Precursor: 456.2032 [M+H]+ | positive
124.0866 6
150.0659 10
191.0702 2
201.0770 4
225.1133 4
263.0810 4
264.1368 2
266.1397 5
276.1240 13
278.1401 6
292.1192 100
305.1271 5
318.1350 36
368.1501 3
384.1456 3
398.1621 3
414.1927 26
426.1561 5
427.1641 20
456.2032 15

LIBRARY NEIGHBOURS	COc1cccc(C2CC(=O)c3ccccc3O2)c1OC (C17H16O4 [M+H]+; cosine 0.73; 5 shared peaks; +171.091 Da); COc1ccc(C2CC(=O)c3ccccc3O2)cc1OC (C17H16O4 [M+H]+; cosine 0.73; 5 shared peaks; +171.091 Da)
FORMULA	C26H25N5O3
PRECURSOR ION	C26H26N5O3+
GROUPS	lactam, phenol, benzene ring, pyrazole, pyrimidine
SMILES	CCOc1cc(C2CC(=O)Nc3c2c(-c2ccccc2)nn3-c2nc(C)cc(C)n2)ccc1O
INSTRUMENT	Orbitrap ID-X
COLLISION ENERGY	NCE 45
